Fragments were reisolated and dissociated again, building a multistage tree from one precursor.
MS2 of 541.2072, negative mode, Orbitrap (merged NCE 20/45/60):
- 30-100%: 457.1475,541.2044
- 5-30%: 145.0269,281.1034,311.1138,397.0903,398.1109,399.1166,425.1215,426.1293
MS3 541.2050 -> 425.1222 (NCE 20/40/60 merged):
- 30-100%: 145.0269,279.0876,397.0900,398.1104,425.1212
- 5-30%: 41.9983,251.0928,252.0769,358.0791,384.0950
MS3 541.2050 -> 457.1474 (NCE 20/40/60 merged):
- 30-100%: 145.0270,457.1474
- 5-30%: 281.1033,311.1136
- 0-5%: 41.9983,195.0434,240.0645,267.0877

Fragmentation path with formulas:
C28H28F3N4O4- -(C2H9FO2)-> C26H19F2N4O2-
Question: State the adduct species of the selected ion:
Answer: [M-H]-
Question: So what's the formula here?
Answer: C28H29F3N4O4
Question: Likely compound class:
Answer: Organoheterocyclic compounds > Pyridines and derivatives > Bipyridines and oligopyridines
Question: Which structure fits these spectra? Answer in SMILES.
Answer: Cc1ncc(NC(=O)c2cccc(C(F)(F)F)c2)cc1-c1cnc(OC2CCOCC2)c(N2CCOCC2)c1
